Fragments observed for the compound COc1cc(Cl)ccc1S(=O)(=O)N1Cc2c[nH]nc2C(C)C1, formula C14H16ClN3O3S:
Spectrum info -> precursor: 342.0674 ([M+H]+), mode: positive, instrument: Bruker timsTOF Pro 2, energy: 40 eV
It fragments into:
[
- 77.0393   28 "C6H5+"
- 108.0685   30 "C6H8N2+"
- 109.0766   100 "C6H9N2+"
- 111.0003   74 "C6H4Cl+"
- 113.0158   35 "C6H6Cl+"
- 136.0876   30 "C7H10N3+"
- 157.0057   82
- 204.9726   82 "C7H6ClO3S+"
]
CCS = 183.2
